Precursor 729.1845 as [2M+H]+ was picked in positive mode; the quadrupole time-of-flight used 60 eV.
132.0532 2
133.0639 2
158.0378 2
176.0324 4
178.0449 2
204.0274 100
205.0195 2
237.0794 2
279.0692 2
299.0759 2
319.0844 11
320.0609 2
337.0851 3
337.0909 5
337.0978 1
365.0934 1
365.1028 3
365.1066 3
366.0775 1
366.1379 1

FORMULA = C15H11F3N6O2
SMILES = O=C(Nc1cccc(-n2cnnn2)c1)c1cccnc1OCC(F)(F)F
NAME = N-[3-(1H-1,2,3,4-tetrazol-1-yl)phenyl]-2-(2,2,2-trifluoroethoxy)pyridine-3-carboxamide
